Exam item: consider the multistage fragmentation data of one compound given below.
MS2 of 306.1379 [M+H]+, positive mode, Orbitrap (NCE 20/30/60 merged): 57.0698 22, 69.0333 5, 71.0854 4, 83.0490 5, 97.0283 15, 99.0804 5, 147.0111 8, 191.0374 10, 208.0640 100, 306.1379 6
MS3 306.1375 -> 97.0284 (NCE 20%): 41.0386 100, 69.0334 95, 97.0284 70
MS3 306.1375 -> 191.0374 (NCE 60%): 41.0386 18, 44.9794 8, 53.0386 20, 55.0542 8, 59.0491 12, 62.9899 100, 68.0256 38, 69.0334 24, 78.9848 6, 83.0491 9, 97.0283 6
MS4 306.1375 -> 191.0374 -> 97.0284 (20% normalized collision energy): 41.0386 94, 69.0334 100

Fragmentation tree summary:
C13H24NO5S+ -(C8H19NO3S)-> C5H5O2+
C13H24NO5S+ -(C6H13NO)-> C7H11O4S+ -(C2H6O2S)-> C5H5O2+
- What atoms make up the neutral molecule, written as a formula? C13H23NO5S
- Connectivity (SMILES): COC(=O)C1(CNC(=O)CC(C)(C)C)CC1S(C)(=O)=O
